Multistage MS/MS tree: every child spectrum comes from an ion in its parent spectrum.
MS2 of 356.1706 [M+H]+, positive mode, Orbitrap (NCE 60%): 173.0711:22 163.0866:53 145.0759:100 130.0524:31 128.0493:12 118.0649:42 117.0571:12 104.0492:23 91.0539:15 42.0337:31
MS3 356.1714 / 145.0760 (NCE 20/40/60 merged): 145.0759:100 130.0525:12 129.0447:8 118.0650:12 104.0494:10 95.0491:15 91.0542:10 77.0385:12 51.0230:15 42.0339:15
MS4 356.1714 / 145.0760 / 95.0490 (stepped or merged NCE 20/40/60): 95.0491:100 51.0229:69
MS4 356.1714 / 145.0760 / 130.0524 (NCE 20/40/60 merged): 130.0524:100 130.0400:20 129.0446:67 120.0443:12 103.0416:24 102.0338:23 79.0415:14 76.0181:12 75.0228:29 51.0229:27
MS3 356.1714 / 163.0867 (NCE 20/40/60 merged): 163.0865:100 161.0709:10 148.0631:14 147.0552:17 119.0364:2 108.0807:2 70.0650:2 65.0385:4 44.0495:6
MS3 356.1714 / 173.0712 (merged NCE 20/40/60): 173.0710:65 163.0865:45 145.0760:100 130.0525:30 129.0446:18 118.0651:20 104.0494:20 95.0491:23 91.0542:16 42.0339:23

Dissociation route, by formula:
C18H22N5O3+, minus C9H13N3O3 gives C9H9N2+, minus CH3 gives C8H6N2+
C18H22N5O3+, minus C9H11N3O2 gives C9H11N2O+
C18H22N5O3+, minus C8H13N3O2 gives C10H9N2O+
{"formula": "C18H21N5O3", "smiles": "CN1C(=O)NC2(CCN(C(=O)c3cc(C#N)cc(N(C)C)c3)CC2)C1=O"}
